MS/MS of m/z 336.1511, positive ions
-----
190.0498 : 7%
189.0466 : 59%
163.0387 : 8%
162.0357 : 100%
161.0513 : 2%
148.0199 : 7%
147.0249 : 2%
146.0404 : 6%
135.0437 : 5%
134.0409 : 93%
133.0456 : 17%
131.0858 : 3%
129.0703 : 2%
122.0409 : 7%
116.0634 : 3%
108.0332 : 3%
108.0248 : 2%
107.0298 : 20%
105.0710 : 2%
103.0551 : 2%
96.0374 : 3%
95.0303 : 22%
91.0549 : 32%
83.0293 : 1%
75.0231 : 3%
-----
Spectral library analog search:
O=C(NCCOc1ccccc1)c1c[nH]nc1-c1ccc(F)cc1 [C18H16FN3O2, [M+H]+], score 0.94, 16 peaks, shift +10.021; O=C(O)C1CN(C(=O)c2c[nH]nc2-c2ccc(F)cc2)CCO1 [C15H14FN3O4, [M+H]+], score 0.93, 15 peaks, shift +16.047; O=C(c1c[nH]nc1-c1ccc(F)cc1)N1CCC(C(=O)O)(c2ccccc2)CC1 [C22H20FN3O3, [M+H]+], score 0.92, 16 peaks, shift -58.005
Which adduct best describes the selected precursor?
[M+H]+
If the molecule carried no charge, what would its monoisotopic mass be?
335.1434
Candidate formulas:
C20H18FN3O (+1.3 ppm), C12H17N9O3 (-4.8 ppm), C13H23FN3O4P (+8.4 ppm); 44 CHNOPSFCl formulas within 10 ppm
Q: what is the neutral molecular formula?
C20H18FN3O
What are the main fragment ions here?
189.0466 C10H6FN2O+; 146.0404 C9H5FN+; 131.0858 C10H11+; 95.0303 C6H4F+
Name:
N-(2-benzylcyclopropyl)-3-(4-fluorophenyl)-1H-pyrazole-4-carboxamide
Output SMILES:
O=C(NC1CC1Cc1ccccc1)c1c[nH]nc1-c1ccc(F)cc1
Which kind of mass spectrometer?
Bruker timsTOF Pro 2
CE:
60 eV
CCS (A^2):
178.6
